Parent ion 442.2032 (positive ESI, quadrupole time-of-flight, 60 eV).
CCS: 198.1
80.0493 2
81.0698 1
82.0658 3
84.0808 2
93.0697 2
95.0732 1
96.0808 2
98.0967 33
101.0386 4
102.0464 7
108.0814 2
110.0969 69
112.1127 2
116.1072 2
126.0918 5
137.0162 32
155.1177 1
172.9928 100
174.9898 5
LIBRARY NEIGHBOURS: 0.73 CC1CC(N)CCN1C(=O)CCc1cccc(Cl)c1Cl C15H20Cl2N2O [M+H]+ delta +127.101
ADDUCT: [M+H]+
NEUTRAL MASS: 441.1950
FORMULA: C22H33Cl2N3O2
SMILES: CC(NC(=O)C(C)N1CCC(OCCN2CCCC2)CC1)c1ccc(Cl)cc1Cl
